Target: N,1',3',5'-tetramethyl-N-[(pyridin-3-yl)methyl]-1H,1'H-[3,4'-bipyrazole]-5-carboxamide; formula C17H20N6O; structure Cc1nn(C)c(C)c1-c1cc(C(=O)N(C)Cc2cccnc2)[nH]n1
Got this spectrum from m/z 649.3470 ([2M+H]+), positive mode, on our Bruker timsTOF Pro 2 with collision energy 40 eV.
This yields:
ion 203.0952: 95
ion 325.1780: 999
